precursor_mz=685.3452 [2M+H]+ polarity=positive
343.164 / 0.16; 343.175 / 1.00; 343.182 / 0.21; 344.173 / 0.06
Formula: C18H22N4O3
Precursor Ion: C36H45N8O6+
Instrument: Bruker timsTOF Pro 2
Collision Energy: 20 eV
Ccs: 260.2
